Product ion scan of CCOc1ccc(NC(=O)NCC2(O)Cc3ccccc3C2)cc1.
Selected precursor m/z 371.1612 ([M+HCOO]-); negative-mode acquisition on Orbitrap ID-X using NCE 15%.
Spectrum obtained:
41.9981 3
44.9977 24
188.0708 93
325.1547 100
371.1604 3
